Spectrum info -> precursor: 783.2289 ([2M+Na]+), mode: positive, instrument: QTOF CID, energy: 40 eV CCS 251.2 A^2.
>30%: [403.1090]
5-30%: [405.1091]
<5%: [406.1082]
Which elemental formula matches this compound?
C21H20N2O3S
